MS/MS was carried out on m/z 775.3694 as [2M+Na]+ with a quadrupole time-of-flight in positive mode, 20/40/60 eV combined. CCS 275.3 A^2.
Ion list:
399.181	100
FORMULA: C22H24N4O2
PRECURSOR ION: C44H48N8NaO4+
